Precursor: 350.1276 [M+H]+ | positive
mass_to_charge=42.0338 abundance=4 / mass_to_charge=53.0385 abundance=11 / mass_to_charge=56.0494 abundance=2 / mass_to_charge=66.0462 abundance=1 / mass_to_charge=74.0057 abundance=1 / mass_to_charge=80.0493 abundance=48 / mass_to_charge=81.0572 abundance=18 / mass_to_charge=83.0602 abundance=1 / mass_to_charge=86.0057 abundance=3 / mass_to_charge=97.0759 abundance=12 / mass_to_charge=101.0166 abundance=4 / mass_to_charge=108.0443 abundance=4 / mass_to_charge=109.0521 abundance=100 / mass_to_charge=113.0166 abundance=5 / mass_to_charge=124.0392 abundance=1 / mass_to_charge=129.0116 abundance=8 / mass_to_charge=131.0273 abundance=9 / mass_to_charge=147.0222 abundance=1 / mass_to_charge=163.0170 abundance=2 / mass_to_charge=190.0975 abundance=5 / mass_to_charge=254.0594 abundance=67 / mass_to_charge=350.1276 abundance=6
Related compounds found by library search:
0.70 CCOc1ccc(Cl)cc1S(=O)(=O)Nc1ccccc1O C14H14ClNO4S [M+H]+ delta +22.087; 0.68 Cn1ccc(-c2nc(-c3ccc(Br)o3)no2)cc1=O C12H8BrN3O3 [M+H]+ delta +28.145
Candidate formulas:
C10H26Cl2N5O2P (+0.6 ppm), C15H19N5O3S (-1.5 ppm), C12H25F2NO4S2 (+2.9 ppm); 39 CHNOPSFCl formulas within 5 ppm
What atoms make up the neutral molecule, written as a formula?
C15H19N5O3S
Product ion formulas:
254.0594 C10H12N3O3S+; 109.0521 C6H7NO+; 97.0759 C5H9N2+; 81.0572 C5H7N+; 80.0493 C5H6N+
Enter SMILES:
Cc1cc(C)n(C(CNS(=O)(=O)c2cn(C)cn2)c2ccco2)n1
Instrument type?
Orbitrap ID-X, MSn scans merged into one pseudo-MS2
Collision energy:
stepped or merged NCE 15/20/40/60
